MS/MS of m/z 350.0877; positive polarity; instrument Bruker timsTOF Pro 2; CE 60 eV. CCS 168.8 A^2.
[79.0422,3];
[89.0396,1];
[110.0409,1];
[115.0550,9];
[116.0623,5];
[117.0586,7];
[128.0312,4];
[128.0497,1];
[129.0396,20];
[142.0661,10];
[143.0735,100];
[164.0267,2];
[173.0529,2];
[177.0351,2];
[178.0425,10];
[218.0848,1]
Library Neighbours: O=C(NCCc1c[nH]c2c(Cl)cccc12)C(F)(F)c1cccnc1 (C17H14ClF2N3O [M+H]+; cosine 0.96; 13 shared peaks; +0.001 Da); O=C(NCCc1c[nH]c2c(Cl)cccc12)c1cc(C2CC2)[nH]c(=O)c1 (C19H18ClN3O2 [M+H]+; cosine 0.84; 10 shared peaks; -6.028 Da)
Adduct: [M+H]+
Formula: C17H14ClF2N3O
Precursor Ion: C17H15ClF2N3O+
Fragments: 143.0735 C10H9N+; 129.0396 C6H5F2N+; 128.0312 C6H4F2N+
Rdbe: 11
Smiles: c1(C(F)(F)C(=O)NCCc2c[nH]c3ccc(Cl)cc23)cccnc1
